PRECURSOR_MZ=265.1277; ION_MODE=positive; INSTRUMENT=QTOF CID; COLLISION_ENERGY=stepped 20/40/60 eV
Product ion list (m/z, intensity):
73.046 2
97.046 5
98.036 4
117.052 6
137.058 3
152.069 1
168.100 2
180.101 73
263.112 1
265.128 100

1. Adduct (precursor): [M+H]+
2. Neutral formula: C10H15F3N4O
3. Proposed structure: O=c1nc(CN2CCCC(CC(F)(F)F)C2)[nH][nH]1
4. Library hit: 5-{[3-(2,2,2-trifluoroethyl)piperidin-1-yl]methyl}-2,3-dihydro-1H-1,2,4-triazol-3-one
